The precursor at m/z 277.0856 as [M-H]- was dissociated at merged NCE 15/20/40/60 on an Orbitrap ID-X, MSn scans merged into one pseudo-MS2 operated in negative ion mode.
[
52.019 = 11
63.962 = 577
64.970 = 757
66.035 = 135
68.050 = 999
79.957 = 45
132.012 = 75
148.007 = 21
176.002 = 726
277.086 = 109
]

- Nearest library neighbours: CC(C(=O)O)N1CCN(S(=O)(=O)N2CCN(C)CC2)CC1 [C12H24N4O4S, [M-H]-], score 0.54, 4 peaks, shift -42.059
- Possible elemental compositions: C7H16F2N2O7 (+1.1 ppm), C10H18N2O5S (-2.8 ppm), C12H19ClO5 (+2.8 ppm), C11H19O6P (+3.4 ppm), C16H16F2S (-4.3 ppm); 18 CHNOPSFCl formulas within 5 ppm
- Write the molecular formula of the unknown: C10H18N2O5S
- Predicted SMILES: C=CCC(NS(=O)(=O)N1CCOC(C)C1)C(=O)O
